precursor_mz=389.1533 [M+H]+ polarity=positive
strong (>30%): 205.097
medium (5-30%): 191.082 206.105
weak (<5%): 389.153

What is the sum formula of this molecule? C20H24N2O4S. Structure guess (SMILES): COc1ccc(NS(=O)(=O)c2c(C)cc(C)cc2C)cc1N1CCCC1=O. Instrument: Orbitrap ID-X. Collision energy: NCE 30.
